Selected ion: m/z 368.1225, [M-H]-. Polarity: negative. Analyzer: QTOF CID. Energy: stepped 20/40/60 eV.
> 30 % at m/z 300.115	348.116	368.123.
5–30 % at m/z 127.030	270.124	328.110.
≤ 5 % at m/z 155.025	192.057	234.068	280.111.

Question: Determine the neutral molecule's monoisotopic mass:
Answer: 369.1300
Question: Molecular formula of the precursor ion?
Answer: C17H17F3N3O3-
Question: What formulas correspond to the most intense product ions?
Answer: 348.116 C17H16F2N3O3-; 328.110 C17H15FN3O3-; 300.115 C16H15FN3O2-; 270.124 C15H16N3O2-; 192.057 C12H6N3-; 155.025 C9H3N2O-; 127.030 C8H3N2-
Question: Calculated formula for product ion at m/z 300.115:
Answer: C16H15FN3O2-
Question: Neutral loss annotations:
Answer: FH (hydrogen fluoride) to 348.116
Question: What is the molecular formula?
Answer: C17H18F3N3O3
Question: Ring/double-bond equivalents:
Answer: 9
Question: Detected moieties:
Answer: amide; alcohol; benzene ring; piperidine; pyrrolidine; imidazole; trifluoromethyl
Question: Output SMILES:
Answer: O=C(c1ccc2c(c1)[nH]c(=O)n2CC(F)(F)F)N1C2CCC1CC(O)C2
